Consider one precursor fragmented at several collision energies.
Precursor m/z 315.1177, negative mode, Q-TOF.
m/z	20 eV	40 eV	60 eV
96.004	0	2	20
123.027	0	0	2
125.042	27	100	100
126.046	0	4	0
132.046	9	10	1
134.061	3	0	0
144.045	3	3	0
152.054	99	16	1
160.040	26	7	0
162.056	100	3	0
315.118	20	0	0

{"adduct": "[M-H]-", "fragments": "162.056 C9H8NO2-, 152.054 C8H10NS-, 132.046 C8H6NO-, 96.004 C5H4S-", "formula": "C17H20N2O2S", "smiles": "O=C(NCc1cccc(CO)c1)c1scnc1C1CCCC1", "name": "4-cyclopentyl-N-{[3-(hydroxymethyl)phenyl]methyl}-1,3-thiazole-5-carboxamide"}
